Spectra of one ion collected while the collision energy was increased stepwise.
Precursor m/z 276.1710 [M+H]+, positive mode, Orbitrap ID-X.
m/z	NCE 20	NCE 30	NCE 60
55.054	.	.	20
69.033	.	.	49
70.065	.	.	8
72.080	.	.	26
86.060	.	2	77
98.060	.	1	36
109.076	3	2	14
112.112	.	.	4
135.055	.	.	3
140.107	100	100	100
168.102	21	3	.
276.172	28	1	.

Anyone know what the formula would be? C15H21N3O2. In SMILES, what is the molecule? Cc1ccncc1NC(=O)C(C(C)C)N1CCCC1=O.
